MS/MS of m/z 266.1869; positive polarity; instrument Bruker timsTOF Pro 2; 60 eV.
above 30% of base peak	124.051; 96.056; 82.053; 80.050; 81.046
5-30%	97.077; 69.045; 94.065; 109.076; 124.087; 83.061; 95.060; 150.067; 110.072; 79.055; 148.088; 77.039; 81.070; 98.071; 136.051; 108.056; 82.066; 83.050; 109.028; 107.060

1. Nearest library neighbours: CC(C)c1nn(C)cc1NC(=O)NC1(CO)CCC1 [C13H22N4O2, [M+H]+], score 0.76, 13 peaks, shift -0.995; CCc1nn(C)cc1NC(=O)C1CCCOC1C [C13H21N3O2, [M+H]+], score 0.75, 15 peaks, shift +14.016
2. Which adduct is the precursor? [M+H]+
3. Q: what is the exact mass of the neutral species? 265.1790
4. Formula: C14H23N3O2
5. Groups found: amide; pyrazole
6. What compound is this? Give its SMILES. CC(C)c1nn(C)cc1NC(=O)C1CCCOC1C
